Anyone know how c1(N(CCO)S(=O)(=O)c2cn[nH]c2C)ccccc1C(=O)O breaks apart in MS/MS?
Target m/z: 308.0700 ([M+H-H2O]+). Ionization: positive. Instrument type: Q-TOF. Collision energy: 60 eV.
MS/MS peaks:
large: [91.0545; 104.0497; 117.0579]
medium: [67.0439; 78.0480; 79.0549; 89.0389; 105.0329; 116.0494; 119.0392; 145.0073; 146.0610]
CCS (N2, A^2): 163.4
